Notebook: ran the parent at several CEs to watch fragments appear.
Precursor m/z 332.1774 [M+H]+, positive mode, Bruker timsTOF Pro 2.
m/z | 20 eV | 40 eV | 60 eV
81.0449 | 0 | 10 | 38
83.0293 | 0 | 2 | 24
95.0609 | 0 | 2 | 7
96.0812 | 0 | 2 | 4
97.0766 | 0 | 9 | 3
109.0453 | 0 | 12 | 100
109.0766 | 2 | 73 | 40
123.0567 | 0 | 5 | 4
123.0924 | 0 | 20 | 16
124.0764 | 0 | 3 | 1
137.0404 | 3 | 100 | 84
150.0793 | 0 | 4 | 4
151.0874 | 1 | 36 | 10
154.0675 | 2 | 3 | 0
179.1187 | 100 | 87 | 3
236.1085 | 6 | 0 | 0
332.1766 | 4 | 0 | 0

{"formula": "C18H22FN3O2", "smiles": "CCn1cc(C2OCCCC2NC(=O)c2cc(C)ccc2F)cn1"}
